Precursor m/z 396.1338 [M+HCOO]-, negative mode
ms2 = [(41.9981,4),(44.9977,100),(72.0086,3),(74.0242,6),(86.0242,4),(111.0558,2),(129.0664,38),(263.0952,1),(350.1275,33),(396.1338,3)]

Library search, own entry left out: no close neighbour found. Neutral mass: 351.1350. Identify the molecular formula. C17H22ClN3O3. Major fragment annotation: 350.1275 C17H21ClN3O3-, 129.0664 C5H9N2O2-, 74.0242 C2H4NO2-. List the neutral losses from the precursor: CH2O2 (formic acid from the adduct) to 350.1275. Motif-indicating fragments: 41.9981 = cyanate. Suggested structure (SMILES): c1cc(Cl)ccc1C1(CNC(=O)N2CCOC(C(N)=O)C2)CCC1. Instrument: Orbitrap ID-X. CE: stepped or merged NCE 15/20/60.
